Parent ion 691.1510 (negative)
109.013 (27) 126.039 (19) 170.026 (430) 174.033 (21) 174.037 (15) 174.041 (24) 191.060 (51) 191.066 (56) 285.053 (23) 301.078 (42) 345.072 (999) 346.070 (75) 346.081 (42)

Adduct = [2M-H]-
Formula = C17H15FN2O3S
Groups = carboxylic acid; amide; benzene ring; indole; thiophene; aryl fluoride
Smiles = O=C(O)CC(NC(=O)Cc1c[nH]c2ccc(F)cc12)c1cccs1
Instrument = Bruker timsTOF Pro 2
Collision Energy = stepped 20/40/60 eV
Ccs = 242.0
